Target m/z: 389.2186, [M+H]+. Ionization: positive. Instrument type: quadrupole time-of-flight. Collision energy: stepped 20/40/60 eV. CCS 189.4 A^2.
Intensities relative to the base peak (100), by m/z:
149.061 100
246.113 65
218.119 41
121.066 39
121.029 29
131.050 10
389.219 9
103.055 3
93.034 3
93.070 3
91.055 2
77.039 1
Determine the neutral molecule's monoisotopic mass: 388.2111
What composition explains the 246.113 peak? C14H16NO3+
Deduce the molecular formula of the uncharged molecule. C20H28N4O4
What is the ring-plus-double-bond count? 9
Report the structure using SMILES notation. CCOc1ccccc1C(=O)N1CCCC1C(=O)N1CCN(CC(N)=O)CC1
